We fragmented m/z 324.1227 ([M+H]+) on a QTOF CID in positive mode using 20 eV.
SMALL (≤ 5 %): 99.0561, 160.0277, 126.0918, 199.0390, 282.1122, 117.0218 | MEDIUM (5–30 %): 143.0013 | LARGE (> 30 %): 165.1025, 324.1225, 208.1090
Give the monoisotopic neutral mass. 323.1149. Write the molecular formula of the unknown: C14H18ClN5O2. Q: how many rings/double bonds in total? 8. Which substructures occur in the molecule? amide; pyrazole; aryl chloride. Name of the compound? 4-chloro-1-methyl-N-[(1S,3R)-3-[(5-methyl-1,3,4-oxadiazol-2-yl)methyl]cyclopentyl]-1H-pyrazole-5-carboxamide. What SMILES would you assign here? Cc1nnc(CC2CCC(NC(=O)c3c(Cl)cnn3C)C2)o1.
